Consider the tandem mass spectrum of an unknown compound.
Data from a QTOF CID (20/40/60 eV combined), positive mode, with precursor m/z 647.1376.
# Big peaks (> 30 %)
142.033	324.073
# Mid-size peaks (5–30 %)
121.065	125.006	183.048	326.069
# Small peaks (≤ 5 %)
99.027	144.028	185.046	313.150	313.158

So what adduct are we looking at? [2M+H]+. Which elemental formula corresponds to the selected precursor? C30H35N2O6S4+. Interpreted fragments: 324.073 C15H18NO3S2+; 183.048 C9H11O2S+; 142.033 C6H8NOS+; 125.006 C6H5OS+; 99.027 C5H7S+. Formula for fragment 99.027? C5H7S+. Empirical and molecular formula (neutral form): C15H17NO3S2. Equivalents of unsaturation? 8. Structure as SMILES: Cc1ccc(C(=O)NC(C)c2ccc(S(C)(=O)=O)cc2)s1.
